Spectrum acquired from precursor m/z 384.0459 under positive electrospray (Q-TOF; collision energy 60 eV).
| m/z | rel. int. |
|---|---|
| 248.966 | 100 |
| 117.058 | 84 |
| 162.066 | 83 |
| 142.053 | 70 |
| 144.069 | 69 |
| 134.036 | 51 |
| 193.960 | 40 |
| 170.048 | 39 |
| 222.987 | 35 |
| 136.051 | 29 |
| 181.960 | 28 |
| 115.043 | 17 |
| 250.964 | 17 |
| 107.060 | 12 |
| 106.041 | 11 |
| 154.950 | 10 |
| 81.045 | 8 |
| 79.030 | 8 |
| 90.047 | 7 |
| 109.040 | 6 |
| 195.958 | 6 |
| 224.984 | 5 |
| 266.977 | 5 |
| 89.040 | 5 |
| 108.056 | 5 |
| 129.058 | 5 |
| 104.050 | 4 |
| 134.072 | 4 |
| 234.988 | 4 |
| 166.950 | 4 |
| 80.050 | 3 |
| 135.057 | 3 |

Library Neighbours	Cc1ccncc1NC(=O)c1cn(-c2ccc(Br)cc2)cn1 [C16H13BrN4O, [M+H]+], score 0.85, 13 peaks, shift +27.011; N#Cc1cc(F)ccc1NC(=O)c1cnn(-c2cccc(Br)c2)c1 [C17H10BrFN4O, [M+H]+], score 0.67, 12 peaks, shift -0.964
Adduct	[M+H]+
Formula	C17H14BrN5O
Groups	amide; benzene ring; imidazole; pyrimidine; aryl bromide
Smiles	n1(-c2ccc(Br)cc2)cnc(C(=O)Nc2cnc(C3CC3)nc2)c1
